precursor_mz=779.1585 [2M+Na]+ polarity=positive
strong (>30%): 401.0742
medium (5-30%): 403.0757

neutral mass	378.0850
formula	C18H16F2N2O3S
fragments	401.0742 C18H16F2N2NaO3S+
rdbe	11
instrument	Bruker timsTOF Pro 2
collision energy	40 eV
ccs	265.6
